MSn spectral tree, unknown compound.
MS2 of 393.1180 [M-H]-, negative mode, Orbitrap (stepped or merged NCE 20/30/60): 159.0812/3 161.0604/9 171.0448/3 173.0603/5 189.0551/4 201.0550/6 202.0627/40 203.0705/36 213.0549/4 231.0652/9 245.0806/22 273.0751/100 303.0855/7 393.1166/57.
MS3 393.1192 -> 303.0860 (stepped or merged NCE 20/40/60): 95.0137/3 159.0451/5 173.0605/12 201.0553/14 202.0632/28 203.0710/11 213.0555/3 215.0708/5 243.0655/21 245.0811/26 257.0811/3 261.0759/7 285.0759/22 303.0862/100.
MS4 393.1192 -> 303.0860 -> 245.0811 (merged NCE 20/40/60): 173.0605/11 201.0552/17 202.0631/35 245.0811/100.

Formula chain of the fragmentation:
C19H21O9- -(C3H6O3)-> C16H15O6- -(C2H2O2)-> C14H13O4-
Question: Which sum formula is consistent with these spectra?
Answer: C19H22O9
Question: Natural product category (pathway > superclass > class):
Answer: Polyketides > Chromanes
Question: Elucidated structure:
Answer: c12oc(CC(C)=O)cc(=O)c1c(C)cc(O)c2C1OC(CO)C(O)C(O)C1O
Question: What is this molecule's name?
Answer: Aloeresin B
